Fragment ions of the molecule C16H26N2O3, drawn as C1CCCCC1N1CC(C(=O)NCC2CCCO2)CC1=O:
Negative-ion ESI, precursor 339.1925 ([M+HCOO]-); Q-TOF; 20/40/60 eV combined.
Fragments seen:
peak_mz = np.array([293.1873,182.0831,154.0850,339.1964])
y = np.array([100,90,18,15])
annotation = ["C16H25N2O3-","C9H12NO3-","",""]
CCS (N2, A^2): 187.9
